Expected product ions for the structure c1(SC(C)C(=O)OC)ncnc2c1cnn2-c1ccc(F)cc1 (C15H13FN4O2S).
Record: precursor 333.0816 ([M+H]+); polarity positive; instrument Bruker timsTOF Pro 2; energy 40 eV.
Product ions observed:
186.0473:12 188.0626:3 203.0084:9 213.0586:12[C11H6FN4+] 215.0739:4[C11H8FN4+] 220.0348:5 229.0247:2 239.0734:2 245.0298:2[C11H6FN4S+] 246.0489:13 247.0462:12[C11H8FN4S+] 273.0616:100[C13H10FN4S+]
